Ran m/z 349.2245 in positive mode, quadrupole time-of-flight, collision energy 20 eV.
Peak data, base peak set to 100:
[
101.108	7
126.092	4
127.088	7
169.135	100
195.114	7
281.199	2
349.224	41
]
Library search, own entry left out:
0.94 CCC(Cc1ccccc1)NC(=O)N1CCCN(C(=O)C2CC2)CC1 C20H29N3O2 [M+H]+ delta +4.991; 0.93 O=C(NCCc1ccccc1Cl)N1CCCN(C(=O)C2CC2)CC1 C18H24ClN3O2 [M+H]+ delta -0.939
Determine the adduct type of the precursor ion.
[M+H]+
Candidate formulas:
C15H29FN4O4 (-0.2 ppm), C18H28N4O3 (+3.1 ppm), C15H29F5N2O (-8.0 ppm); 20 CHNOPSFCl formulas within 10 ppm
Deduce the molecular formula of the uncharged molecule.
C18H28N4O3
Which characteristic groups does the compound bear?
amide; urea
Connectivity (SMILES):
Cc1noc(C)c1C(C)CNC(=O)N1CCCN(C(=O)C2CC2)CC1
